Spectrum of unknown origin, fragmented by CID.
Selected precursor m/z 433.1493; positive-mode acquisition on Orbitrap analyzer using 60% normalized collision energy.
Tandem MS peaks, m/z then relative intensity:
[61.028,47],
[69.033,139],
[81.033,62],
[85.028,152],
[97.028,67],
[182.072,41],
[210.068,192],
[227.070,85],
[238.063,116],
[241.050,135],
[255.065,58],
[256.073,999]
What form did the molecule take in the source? [M+H]+. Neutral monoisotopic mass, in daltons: 432.1420. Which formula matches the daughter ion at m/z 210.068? C14H10O2+. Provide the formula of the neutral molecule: C22H24O9. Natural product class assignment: Polyketides / Polycyclic aromatic polyketides / Anthraquinones and anthrones. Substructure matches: ketone; phenol; alcohol; methoxy; benzene ring. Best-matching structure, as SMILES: COc1c(O)ccc2c1C(=O)c1c(O)cc(C)cc1C2C1OC(CO)C(O)C(O)C1O. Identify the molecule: Homonataloin B. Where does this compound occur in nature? Aloe jacksonii, Aloe speciosa and 24 more.
